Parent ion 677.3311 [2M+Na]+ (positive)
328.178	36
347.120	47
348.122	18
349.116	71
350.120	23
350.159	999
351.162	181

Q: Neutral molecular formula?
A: C17H21N5O2
Q: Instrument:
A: Bruker timsTOF Pro 2
Q: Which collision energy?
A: 20 eV
Q: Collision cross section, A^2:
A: 247.2
